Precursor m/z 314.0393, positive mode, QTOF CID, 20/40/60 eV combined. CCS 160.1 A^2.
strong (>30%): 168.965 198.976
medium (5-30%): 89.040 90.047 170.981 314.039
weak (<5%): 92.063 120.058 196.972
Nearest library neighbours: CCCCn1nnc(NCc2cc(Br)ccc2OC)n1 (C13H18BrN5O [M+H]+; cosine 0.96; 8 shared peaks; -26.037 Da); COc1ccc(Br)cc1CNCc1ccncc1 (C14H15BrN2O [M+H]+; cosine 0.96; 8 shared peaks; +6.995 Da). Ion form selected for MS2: [M+H]+. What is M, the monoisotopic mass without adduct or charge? 313.0314. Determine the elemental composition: C13H16BrNO3. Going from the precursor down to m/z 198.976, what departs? C5H9NO2. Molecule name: (2R)-1-[(5-bromo-2-methoxyphenyl)methyl]pyrrolidine-2-carboxylic acid. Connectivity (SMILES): COc1ccc(Br)cc1CN1CCCC1C(=O)O.
